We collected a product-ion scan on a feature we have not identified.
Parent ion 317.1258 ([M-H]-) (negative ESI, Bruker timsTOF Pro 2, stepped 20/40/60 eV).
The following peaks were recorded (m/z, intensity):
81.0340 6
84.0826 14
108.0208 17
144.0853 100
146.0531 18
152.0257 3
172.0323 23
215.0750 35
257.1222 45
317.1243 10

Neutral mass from [M-H]-: 317.1258 + 1.0073 = 318.1331 Da.
The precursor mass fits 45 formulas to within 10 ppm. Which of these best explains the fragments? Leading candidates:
C15H24ClFN2S -0.6 ppm, 91%
C13H20F2N4OS +1.5 ppm, 99%
C16H19FN4S +5.1 ppm, 93%
C8H23FN6O2S2 +7.2 ppm, 90%
Under C13H20F2N4OS, m/z 108.0208 reads as C4H2N3O-; under C16H19FN4S it has no valid formula.
C13H20F2N4OS is favoured by the fragmentation data (+1.5 ppm; RDBE 5).
The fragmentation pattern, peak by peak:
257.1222 C11H15F2N4O-, loss of C2H4S
215.0750 C8H9F2N4O-, loss of C5H10S
172.0323 C6H4F2N3O-, loss of C7H15NS
146.0531 C5H6F2N3-, loss of C8H13NOS
144.0853 C7H14NS-, loss of C6H5F2N3O
108.0208 C4H2N3O-, loss of C9H17F2NS
84.0826 C5H10N-, loss of C8H9F2N3OS
Structural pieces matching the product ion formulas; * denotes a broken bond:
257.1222 *C(CN(*)C(=O)Nc1cnn(CC(F)F)c1)C(C)C
172.0323 *C(=O)Nc1cnn(CC(F)F)c1
146.0531 *Nc1cnn(CC(F)F)c1
144.0853 *N1CCSC(C(C)C)C1
Pretty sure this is N-[1-(2,2-difluoroethyl)-1H-pyrazol-4-yl]-2-(propan-2-yl)thiomorpholine-4-carboxamide, C13H20F2N4OS, SMILES CC(C)C1CN(C(=O)Nc2cnn(CC(F)F)c2)CCS1.
